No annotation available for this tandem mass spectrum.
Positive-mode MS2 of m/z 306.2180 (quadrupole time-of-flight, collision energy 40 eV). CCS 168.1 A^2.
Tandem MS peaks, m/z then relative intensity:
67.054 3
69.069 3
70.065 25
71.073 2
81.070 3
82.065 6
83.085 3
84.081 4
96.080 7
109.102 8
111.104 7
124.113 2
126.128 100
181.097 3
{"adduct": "[M+H-H2O]+", "precursor_ion": "C17H28N3O2+", "formula": "C17H29N3O3", "rdbe": "5", "smiles": "Cc1noc(C)c1CCCNC(=O)N1CC(C)(C)OC(C)(C)C1"}
